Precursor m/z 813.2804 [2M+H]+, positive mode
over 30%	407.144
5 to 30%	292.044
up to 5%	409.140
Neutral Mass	406.1363
Formula	C20H23FN2O4S
Precursor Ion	C40H47F2N4O8S2+
Instrument	Bruker timsTOF Pro 2
Collision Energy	40 eV
Ccs	273.4
